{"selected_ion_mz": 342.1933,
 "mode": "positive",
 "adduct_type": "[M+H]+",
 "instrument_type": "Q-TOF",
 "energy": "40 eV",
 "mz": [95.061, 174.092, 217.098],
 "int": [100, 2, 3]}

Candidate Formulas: C18H23N5O2 (+2.5 ppm), C12H25F2N5O4 (-4.2 ppm), C15H27ClF3N3 (+4.3 ppm), C16H33Cl2NO2 (-8.2 ppm), C15H24F5N3 (-8.8 ppm); 32 CHNOPSFCl formulas within 10 ppm
Formula: C18H23N5O2
Fragments: 95.061 C5H7N2+
Groups: lactam, urea, benzene ring, pyrazole
Smiles: CC1CC(NC(=O)N(C)Cc2cnn(C)c2)C(=O)N1c1ccccc1
